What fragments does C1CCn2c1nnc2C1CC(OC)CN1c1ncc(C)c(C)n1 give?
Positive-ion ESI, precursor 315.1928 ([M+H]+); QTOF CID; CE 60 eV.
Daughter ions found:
tall, over 30%: 174.103
medium, 5 to 30%: 93.046; 147.092
short, up to 5%: 133.077; 107.061; 132.069; 80.050; 110.072; 82.066
CCS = 176.3
